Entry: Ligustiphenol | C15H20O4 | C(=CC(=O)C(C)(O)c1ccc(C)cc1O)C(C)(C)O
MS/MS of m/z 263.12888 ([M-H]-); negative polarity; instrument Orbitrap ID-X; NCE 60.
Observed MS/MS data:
strong (>30%): 107.04989 [C7H7O-] 59.01349
medium (5-30%): 149.06049 [C9H9O2-]
weak (<5%): 133.06564 [C9H9O-] 106.04208 [C7H6O-] 57.03421 [C3H5O-]
